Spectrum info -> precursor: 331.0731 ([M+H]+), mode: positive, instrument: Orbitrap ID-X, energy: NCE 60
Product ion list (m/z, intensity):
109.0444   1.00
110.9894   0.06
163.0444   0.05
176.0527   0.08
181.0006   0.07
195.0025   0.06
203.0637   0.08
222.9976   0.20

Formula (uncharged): C17H15FN2S2
SMILES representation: c1(CSc2nc(C)nc3sc4c(c23)CCC4)ccc(F)cc1
